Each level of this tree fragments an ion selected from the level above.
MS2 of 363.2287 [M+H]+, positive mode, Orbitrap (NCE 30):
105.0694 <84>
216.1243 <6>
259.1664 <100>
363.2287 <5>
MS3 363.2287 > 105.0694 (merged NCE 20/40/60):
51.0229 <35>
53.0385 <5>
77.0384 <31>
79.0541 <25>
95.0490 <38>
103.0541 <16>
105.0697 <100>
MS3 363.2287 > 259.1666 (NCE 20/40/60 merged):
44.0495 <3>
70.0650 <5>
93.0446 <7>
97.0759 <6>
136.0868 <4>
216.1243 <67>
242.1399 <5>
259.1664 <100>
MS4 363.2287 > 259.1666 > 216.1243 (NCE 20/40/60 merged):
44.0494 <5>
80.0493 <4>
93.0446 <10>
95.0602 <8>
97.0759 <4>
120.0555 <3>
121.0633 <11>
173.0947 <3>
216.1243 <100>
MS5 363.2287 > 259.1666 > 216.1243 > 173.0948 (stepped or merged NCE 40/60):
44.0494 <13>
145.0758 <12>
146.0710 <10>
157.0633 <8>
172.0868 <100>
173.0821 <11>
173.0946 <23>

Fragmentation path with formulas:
C21H27N6+ -(C13H18N6)-> C8H9+
C21H27N6+ -(C8H8)-> C13H19N6+ -(C2H5N)-> C11H14N5+ -(CH3N2)-> C10H11N3+
- What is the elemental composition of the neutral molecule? C21H26N6
- Best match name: 4-(3,5-dimethyl-1H-pyrazol-1-yl)-6-[4-(1-phenylethyl)piperazin-1-yl]pyrimidine
- What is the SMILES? Cc1cc(C)n(-c2cc(N3CCN(C(C)c4ccccc4)CC3)ncn2)n1
